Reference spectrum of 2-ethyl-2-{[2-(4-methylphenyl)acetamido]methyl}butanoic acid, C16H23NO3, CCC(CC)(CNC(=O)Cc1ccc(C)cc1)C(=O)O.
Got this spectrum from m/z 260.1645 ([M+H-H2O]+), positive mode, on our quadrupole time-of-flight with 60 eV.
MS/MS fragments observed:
77.0400  28
79.0556  15
100.1131  4
103.0549  25
105.0706  100
115.0539  3
118.0662  6
119.0730  8
